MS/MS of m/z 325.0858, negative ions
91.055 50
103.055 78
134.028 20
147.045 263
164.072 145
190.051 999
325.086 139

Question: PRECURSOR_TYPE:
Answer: [M-H]-
Question: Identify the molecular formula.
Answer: C14H18N2O5S
Question: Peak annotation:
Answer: 190.051 C10H8NO3-; 164.072 C9H10NO2-; 147.045 C9H7O2-
Question: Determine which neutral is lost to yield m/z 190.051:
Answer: C4H9NO2S
Question: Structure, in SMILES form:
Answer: O=C(O)C(Cc1ccccc1)NC(=O)N1CCS(=O)(=O)CC1
Question: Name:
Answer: (2S)-2-[(1,1-dioxo-1lambda6-thiomorpholine-4-carbonyl)amino]-3-phenylpropanoic acid
Question: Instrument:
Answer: Bruker timsTOF Pro 2
Question: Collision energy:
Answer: stepped 20/40/60 eV
Question: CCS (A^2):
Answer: 181.9
